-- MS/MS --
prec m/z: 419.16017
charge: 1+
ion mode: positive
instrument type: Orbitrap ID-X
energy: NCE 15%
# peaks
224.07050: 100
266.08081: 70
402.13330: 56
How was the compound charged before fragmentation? [M+NH4]+. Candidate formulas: C24H19NO5 (+0.1 ppm), C16H20F5NO5 (+0.5 ppm), C13H22ClF2N5O5 (-3.5 ppm), C12H23N3O12 (-4.6 ppm); 73 CHNOPSFCl formulas within 5 ppm. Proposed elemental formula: C24H19NO5. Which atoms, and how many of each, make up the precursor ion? C24H23N2O5+. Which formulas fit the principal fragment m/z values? 402.13330 C24H20NO5+, 266.08081 C16H12NO3+, 224.07050 C14H10NO2+. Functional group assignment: ester, lactam, benzene ring. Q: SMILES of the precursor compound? c1cccc2c1NC(=O)C2(c1ccc(OC(C)=O)cc1)c1ccc(OC(C)=O)cc1. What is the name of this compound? Oxyphenisatin acetate.
